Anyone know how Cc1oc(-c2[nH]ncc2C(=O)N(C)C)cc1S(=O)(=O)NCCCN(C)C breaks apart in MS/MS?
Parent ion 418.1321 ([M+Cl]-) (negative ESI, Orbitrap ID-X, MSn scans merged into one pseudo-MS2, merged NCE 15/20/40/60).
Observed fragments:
48.9751[2] [HOS-]
63.9621[41] [O2S-]
64.9698[69] [HO2S-]
138.0668[5] [C6H8N3O-]
145.0402[3]
148.0511[5]
161.0586[18]
165.0696[54] [C5H13N2O2S-]
172.0270[26]
174.0666[5]
176.0820[11]
188.0820[5]
216.0769[66]
218.0925[13]
276.1818[4]
382.1540[100] [C16H24N5O4S-]
